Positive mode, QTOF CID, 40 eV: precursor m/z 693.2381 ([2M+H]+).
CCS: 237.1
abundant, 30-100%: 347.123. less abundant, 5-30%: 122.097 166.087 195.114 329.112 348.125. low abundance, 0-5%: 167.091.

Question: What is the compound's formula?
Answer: C18H19FN2O2S
Question: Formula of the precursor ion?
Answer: C36H39F2N4O4S2+
Question: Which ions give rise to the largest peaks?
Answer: 347.123 C18H20FN2O2S+; 329.112 C18H18FN2OS+
Question: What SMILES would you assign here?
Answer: O=C(NCc1cc2cc(F)ccc2s1)N1CC2CC3CC2C1C3O
